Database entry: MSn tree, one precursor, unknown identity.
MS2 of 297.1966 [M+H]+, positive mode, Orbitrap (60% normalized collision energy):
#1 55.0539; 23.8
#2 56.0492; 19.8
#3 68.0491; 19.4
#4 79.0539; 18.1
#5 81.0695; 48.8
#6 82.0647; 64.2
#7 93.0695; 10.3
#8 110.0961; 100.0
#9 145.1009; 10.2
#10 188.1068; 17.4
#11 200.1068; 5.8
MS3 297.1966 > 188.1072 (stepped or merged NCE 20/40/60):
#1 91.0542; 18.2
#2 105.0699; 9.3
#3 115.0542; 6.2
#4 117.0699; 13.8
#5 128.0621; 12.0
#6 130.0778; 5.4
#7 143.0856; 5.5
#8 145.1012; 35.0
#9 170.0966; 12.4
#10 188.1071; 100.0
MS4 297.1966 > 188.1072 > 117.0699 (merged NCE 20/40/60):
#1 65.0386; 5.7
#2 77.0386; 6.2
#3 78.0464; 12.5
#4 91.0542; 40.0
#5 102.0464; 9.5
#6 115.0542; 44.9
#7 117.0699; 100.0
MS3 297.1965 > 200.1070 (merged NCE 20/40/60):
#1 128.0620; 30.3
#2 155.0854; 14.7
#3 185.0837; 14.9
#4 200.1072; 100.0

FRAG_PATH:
C19H25N2O+ -(C7H11N)-> C12H14NO+ -(C3H5NO)-> C9H9+
C19H25N2O+ -(C6H11N)-> C13H14NO+
Formula	C19H24N2O
Smiles	C12CCCc3cccc(c31)C(=O)N(C1CN3CCC1CC3)C2
Name	Palonosetron
